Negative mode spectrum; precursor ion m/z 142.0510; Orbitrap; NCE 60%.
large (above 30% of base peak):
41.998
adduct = [M-H]-
candidate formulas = C6H9NO3 (+0.2 ppm)
formula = C6H9NO3
precursor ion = C6H8NO3-
fragments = 41.998 CNO-
diagnostic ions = 41.998 = cyanate
smiles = O=C(O)CC1CCC(=O)N1
